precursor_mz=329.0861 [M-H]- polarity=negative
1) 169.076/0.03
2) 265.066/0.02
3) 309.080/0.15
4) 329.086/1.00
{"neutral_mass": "330.0935", "formula": "C18H16ClFN2O", "fragments": "309.080 C18H14ClN2O-", "neutral_losses": "FH (hydrogen fluoride) to 309.080", "groups": "amide, benzene ring, indole, aryl fluoride, aryl chloride", "smiles": "O=C(CCc1ccc2[nH]ccc2c1)NCc1ccc(F)c(Cl)c1", "name": "N-[(3-CHLORO-4-FLUOROPHENYL)METHYL]-3-(1H-INDOL-5-YL)PROPANAMIDE", "instrument": "Orbitrap ID-X", "collision_energy": "20% (normalized)"}
